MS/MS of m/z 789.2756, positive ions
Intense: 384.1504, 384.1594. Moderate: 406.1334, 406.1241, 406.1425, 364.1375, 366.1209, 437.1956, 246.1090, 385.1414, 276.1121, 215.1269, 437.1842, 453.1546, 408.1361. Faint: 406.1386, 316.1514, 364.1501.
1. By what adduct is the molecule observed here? [2M+Na]+
2. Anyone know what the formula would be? C21H19F2N3O2
3. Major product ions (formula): 406.1334 C21H19F2N3NaO2+
4. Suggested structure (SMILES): Cc1c(C2CC2)nn(-c2ccccc2)c1NC(=O)c1ccccc1OC(F)F
5. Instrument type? Bruker timsTOF Pro 2
6. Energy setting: 60 eV
7. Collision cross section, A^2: 269.5
